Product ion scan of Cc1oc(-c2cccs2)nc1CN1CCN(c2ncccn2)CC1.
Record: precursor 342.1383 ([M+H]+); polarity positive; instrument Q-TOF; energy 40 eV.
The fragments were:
[69.034,2] [110.006,56] [122.072,7] [C6H8N3+] [165.113,2] [C8H13N4+] [178.032,100] [C9H8NOS+] [180.029,6]
Ion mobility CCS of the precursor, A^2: 185.8
